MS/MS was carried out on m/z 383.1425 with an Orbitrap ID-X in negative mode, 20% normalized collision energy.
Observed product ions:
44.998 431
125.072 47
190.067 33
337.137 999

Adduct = [M+HCOO]-
Neutral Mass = 338.1442
Formula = C17H20F2N2O3
Neutral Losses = CH2O2 (formic acid from the adduct) to 337.137
Groups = amide, alcohol, benzene ring, piperidine, aryl fluoride
Smiles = NC(=O)C1(O)CCN(C(=O)C2(c3ccc(F)cc3F)CCC2)CC1
